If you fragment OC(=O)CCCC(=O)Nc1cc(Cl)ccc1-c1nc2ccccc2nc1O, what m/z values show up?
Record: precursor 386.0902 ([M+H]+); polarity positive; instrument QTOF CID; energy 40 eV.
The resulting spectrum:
**Dominant** 244.065 [C13H11ClN3+], 272.059 [C14H11ClN3O+]
**Intermediate** 87.045 [C4H7O2+], 154.004 [C7H5ClNO+], 209.098, 219.080, 236.083 [C14H10N3O+], 254.048 [C14H9ClN3+], 255.054
**Minor** 115.042, 145.041, 146.045, 218.069, 219.094, 255.035, 272.097
Collision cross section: 189.9
